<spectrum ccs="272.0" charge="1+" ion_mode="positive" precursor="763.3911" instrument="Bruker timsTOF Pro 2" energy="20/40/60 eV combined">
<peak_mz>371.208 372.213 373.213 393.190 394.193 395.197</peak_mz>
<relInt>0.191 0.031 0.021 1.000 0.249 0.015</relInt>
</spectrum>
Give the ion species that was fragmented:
[2M+Na]+
Provide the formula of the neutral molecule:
C20H26N4O3
Which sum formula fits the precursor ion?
C40H52N8NaO6+
